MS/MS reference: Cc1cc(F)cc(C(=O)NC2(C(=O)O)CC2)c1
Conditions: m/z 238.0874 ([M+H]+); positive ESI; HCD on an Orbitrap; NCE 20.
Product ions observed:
+++ 30-100%: 137.0396. ++ 5-30%: 220.0770 / 192.0819 / 56.0493.
